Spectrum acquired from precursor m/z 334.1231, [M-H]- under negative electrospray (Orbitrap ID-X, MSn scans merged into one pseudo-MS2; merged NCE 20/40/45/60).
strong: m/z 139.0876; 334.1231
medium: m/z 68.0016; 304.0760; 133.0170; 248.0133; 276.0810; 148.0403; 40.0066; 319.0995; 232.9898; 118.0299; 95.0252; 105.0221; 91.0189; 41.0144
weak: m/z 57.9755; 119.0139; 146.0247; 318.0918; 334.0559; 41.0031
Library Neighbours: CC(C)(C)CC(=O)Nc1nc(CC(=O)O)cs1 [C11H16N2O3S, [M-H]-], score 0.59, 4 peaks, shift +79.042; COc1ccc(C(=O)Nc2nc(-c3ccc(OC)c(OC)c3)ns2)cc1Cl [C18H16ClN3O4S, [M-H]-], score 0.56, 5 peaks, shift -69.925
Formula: C16H21N3O3S
Fragments: 304.0760 C14H14N3O3S-; 276.0810 C13H14N3O2S-; 248.0133 C10H6N3O3S-
Groups: amide, methoxy, benzene ring
Smiles: COc1ccc(-c2nnc(NC(=O)C(CC)CC)s2)cc1OC
Name: N-[5-(3,4-dimethoxyphenyl)-1,3,4-thiadiazol-2-yl]-2-ethylbutanamide
